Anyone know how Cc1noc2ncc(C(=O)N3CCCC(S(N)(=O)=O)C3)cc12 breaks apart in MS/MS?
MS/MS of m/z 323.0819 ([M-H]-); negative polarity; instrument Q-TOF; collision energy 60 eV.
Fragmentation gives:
 ProductMz  intensity        Ion
   61.9701         10       NOS-
   78.9725         12     HNO2S-
   79.9801        100    H2NO2S-
   89.0142          4     C5HN2-
  104.0491          5
  119.0251          4   C6H3N2O-
  172.0531          5   C9H6N3O-
  186.0314          5  C9H4N3O2-
CCS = 186.9
